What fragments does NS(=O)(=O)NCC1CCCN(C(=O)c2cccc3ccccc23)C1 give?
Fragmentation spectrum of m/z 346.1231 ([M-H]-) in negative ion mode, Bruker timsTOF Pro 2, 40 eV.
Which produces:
```text
m/z:63.963 int:0.02 label:O2S-
m/z:77.966 int:0.23 label:NO2S-
m/z:78.974 int:0.26 label:HNO2S-
m/z:79.982 int:0.28 label:H2NO2S-
m/z:94.992 int:1.00 label:H3N2O2S-
m/z:127.055 int:0.27 label:C10H7-
m/z:267.151 int:0.21 label:C17H19N2O-
m/z:346.125 int:0.28 label:C17H20N3O3S-
```
